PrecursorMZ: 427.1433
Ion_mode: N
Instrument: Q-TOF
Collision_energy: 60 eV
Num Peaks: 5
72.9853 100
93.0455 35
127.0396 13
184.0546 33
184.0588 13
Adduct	[M-H]-
Candidate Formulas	C22H25FN4S2 (+0.3 ppm), C16H31Cl2N4O3P (-1.2 ppm), C19H23F3N4O2S (+2.8 ppm); 206 CHNOPSFCl formulas within 10 ppm
Formula	C19H23F3N4O2S
Fragments	184.0546 C7H10N3OS-; 93.0455 C5H5N2-
Groups	urea, benzene ring, trifluoromethyl
Smiles	CCCC(NC(=O)Nc1nnc(C2CCOCC2)s1)c1cccc(C(F)(F)F)c1
Name	3-[5-(oxan-4-yl)-1,3,4-thiadiazol-2-yl]-1-{1-[3-(trifluoromethyl)phenyl]butyl}urea
